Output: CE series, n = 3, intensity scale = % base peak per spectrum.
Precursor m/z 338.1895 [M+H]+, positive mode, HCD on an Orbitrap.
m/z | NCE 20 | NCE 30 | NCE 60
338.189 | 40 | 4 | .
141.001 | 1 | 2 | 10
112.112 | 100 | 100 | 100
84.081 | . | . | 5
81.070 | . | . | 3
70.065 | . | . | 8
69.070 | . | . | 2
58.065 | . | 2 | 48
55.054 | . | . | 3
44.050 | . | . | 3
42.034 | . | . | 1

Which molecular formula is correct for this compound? C17H27N3O2S. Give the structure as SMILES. C1CCCC(CN2CCN(C(=O)c3sccc3OC)CC2)N1C.
